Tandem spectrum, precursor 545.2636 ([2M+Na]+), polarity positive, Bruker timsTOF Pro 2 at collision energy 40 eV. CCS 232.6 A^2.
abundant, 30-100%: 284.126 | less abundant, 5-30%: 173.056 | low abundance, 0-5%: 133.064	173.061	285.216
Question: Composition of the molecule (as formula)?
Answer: C15H19NO3
Question: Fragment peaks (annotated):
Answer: 284.126 C15H19NNaO3+
Question: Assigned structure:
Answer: Cc1cccc(C(=O)N(CC(=O)O)CC2CC2)c1C
